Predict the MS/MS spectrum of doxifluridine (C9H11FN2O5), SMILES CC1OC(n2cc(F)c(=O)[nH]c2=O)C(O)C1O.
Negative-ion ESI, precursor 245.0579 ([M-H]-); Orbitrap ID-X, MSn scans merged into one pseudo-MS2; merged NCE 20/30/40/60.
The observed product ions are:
m 5-30%: 80.0139,82.0295,126.0191,128.0149 [C5H3FNO2-],202.0512 [C8H9FNO4-]
s >30%: 41.9982 [CNO-],65.9982,84.0250,108.0087 [C5H2NO2-],129.0101 [C4H2FN2O2-],171.0203,245.0569 [C9H10FN2O5-]
